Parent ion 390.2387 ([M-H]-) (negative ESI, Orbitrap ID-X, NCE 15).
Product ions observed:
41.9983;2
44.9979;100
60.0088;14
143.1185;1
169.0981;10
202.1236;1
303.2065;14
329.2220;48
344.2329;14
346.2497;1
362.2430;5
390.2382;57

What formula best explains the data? C21H33N3O4. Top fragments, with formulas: 362.2430 C20H32N3O3-; 344.2329 C20H30N3O2-; 329.2220 C20H29N2O2-; 303.2065 C18H27N2O2-; 169.0981 C8H13N2O2-; 60.0088 CH2NO2-; 44.9979 CHO2-. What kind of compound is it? Peptidomimetics / Hybrid peptides. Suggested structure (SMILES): CNC(=O)C(NC(=O)C(CCCc1ccccc1)C(C)N(O)C=O)C(C)(C)C.
